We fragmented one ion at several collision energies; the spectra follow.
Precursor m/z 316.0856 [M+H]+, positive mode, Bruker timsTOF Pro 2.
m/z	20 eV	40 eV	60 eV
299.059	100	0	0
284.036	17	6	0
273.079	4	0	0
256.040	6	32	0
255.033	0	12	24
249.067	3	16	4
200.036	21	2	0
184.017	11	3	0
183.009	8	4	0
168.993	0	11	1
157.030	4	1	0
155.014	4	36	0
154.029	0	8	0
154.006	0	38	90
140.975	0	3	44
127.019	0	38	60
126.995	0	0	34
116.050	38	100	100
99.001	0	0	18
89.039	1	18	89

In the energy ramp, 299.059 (C16H12ClN2O2+) starts as the base peak and 116.050 (C8H6N+) ends as it.
formula	C16H14ClN3O2
smiles	NC(=O)c1cc(Cl)cc(NCc2cccc(C#N)c2)c1OC
